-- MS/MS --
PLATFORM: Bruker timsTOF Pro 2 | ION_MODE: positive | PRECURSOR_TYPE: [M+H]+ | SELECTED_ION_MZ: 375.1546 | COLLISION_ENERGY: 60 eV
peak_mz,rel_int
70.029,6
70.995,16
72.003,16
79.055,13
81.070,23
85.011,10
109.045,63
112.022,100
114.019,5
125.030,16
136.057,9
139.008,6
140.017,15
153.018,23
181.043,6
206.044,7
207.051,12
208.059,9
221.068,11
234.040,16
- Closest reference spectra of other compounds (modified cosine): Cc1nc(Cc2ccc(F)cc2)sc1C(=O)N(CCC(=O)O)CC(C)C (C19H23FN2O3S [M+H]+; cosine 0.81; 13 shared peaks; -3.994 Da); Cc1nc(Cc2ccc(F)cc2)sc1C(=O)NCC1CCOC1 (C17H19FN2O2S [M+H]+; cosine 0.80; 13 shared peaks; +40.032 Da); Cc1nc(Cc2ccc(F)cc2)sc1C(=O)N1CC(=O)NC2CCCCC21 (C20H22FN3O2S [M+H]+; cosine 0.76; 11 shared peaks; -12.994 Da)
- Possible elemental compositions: C20H23FN2O2S (+2.4 ppm), C12H22N8O4S (-3.1 ppm), C15H24ClFN6S (+4.7 ppm), C9H20F6N6O3 (-7.4 ppm), C16H27Cl2F3N2 (-8.1 ppm); 105 CHNOPSFCl formulas within 10 ppm
- Molecular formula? C20H23FN2O2S
- Label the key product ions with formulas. 234.040 C12H9FNOS+; 208.059 C11H11FNS+; 207.051 C11H10FNS+; 206.044 C11H9FNS+; 109.045 C7H6F+; 81.070 C6H9+; 79.055 C6H7+; 70.029 C3H4NO+
- Which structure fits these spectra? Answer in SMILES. Cc1nc(Cc2ccc(F)cc2)sc1C(=O)N1CCOCC12CCCC2
